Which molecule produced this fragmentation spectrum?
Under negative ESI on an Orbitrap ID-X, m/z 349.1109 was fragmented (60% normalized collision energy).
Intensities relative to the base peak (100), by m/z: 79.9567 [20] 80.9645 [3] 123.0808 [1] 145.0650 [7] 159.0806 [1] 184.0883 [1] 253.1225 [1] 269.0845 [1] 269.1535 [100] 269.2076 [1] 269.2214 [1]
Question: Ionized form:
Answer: [M-H]-
Question: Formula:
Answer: C18H22O5S
Question: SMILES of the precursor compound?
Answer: CC12CCC3c4ccc(OS(=O)(=O)O)cc4CCC3C1CCC2=O
Question: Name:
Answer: Estrone sulfate
